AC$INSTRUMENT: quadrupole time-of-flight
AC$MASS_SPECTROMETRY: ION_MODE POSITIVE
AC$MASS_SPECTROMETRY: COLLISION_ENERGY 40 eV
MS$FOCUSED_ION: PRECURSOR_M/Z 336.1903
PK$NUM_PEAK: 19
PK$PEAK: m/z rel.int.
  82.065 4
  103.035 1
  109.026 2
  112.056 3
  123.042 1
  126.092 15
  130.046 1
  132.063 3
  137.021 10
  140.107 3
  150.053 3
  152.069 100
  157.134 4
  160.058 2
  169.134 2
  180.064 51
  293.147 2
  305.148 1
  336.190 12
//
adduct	[M+H]+
formula	C15H24F3N3O2
smiles	C1CC(CC(=O)NC)CCN1C(=O)C1CN(C)CC1C(F)(F)F
